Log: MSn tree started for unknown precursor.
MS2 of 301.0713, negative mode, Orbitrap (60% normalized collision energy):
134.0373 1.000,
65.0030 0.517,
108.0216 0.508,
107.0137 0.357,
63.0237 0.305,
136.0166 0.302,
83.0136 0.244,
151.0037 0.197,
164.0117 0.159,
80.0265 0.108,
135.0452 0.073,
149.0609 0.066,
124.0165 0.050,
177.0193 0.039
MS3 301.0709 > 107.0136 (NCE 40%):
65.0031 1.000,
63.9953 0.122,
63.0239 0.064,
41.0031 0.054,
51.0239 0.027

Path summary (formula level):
C16H13O6- -(C10H10O4)-> C6H3O2-
Q: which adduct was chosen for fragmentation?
[M-H]-
What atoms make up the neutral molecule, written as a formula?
C16H14O6
Classify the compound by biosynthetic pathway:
Shikimates and Phenylpropanoids / Flavonoids
State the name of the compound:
Homoeriodictyol
What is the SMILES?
c1c(C2CC(=O)c3c(O)cc(O)cc3O2)ccc(O)c1OC
Where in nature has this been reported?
Eriodictyon californicum, Viscum angulatum, Tanacetum sibiricum, Eriodictyon angustifolium and 7 more
